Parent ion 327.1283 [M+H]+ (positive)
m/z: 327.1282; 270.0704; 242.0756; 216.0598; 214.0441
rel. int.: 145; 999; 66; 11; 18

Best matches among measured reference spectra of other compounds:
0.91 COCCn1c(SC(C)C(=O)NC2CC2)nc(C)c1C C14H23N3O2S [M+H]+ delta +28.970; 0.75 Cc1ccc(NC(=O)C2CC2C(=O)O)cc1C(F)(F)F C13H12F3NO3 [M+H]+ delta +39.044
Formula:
C17H18N4OS
The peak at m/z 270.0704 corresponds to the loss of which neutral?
C3H7N
Proposed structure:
Cc1cc2nnc(SC(C)C(=O)NC3CC3)n2c2ccccc12
MS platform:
Bruker timsTOF Pro 2
CE:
20 eV
Collision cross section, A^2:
175.2
